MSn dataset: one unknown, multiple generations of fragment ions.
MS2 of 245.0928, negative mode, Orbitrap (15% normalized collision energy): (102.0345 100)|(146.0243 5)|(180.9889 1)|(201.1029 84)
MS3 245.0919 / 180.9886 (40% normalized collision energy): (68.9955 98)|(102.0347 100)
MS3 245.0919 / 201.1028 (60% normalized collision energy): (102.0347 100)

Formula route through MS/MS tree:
C13H13N2O3-, minus CO2 gives C12H13N2O-
So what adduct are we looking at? [M-H]-
Chemical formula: C13H14N2O3
Q: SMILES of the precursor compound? CC(C)Cn1nc(C(=O)O)c2ccccc2c1=O
